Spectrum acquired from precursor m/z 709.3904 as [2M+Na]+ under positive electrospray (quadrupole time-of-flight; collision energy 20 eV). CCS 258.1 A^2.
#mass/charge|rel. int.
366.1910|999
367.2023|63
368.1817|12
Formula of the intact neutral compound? C18H25N5O2
Fragment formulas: 366.1910 C18H25N5NaO2+
